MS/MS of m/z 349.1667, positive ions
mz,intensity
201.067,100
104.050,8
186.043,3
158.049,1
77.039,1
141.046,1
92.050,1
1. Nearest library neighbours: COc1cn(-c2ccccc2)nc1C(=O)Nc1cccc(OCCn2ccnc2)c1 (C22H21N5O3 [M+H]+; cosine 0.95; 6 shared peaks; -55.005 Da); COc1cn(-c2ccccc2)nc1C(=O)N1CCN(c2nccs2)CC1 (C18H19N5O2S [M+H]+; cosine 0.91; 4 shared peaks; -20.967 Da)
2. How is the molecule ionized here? [M+H]+
3. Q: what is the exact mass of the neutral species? 348.1586
4. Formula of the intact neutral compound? C20H20N4O2
5. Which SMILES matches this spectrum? COc1cn(-c2ccccc2)nc1C(=O)N(Cc1ccccn1)C1CC1
6. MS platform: Bruker timsTOF Pro 2
7. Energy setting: 40 eV
8. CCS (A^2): 186.7
